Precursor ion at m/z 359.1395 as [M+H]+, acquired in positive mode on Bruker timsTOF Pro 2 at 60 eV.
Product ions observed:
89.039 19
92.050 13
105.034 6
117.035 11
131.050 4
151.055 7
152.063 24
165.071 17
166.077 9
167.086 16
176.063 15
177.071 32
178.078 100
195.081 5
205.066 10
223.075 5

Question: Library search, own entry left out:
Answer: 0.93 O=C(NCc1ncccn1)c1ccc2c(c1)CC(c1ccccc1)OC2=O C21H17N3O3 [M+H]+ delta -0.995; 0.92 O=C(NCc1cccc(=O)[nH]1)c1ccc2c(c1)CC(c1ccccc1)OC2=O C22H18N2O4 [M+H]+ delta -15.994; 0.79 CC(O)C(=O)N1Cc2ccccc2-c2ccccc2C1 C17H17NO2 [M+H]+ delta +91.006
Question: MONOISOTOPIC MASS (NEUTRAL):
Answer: 358.1317
Question: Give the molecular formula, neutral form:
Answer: C22H18N2O3
Question: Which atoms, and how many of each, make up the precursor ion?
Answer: C22H19N2O3+
Question: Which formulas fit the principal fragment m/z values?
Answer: 178.078 C14H10+; 177.071 C14H9+; 167.086 C13H11+; 165.071 C13H9+; 89.039 C7H5+
Question: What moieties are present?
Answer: lactone; amide; benzene ring; pyridine
Question: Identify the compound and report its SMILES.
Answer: O=C(NCc1ccccn1)c1ccc2c(c1)CC(c1ccccc1)OC2=O
